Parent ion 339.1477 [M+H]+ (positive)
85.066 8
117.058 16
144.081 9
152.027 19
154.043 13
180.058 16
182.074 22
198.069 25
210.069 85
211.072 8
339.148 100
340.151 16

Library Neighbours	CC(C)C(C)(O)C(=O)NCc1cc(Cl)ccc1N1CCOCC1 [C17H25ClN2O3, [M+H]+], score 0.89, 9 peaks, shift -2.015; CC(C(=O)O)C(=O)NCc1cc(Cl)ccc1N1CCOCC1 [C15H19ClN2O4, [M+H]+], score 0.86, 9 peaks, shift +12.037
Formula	C17H23ClN2O3
Fragments	210.069 C11H13ClNO+; 198.069 C10H13ClNO+; 182.074 C10H13ClN+
Smiles	O=C(NCc1cc(Cl)ccc1N1CCOCC1)C1CCOCC1
Instrument	Bruker timsTOF Pro 2
Collision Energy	20/40/60 eV combined
Ccs	180.5
